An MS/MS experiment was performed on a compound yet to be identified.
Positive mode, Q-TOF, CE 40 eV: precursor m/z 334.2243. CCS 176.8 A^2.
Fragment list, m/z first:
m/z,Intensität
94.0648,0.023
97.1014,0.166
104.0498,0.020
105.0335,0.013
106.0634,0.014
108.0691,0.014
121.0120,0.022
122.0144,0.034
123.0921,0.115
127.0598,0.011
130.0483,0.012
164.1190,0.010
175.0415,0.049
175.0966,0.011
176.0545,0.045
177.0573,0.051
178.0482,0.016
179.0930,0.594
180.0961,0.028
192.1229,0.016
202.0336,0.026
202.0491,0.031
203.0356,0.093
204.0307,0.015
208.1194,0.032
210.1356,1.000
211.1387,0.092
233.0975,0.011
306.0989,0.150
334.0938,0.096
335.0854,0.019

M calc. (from [M+H]+): 334.2243 - 1.0073 = 333.2170 Da
Formula: C17H27N5O2, +1.6 ppm, RDBE 7 (one of 13 candidates at 10 ppm).
Main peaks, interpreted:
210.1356 C9H16N5O+, loss of C8H12O
208.1194 C9H14N5O+, loss of C8H14O
202.0491 C9H6N4O2+, loss of C8H22N
179.0930 C8H11N4O+, loss of C9H17NO
97.1014 C7H13+, loss of C10H15N5O2
Substructure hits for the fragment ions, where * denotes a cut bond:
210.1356 *N1CCC(c2n[nH]c(C(=O)NC)n2)CC1
208.1194 *N1CCC(c2n[nH]c(C(=O)NC)n2)CC1
97.1014 *C1CCCC1CC
Pretty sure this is 3-[1-(2-ethylcyclopentanecarbonyl)piperidin-4-yl]-N-methyl-1H-1,2,4-triazole-5-carboxamide, C17H27N5O2, SMILES c1(C(=O)NC)nc(C2CCN(C(=O)C3CCCC3CC)CC2)n[nH]1.
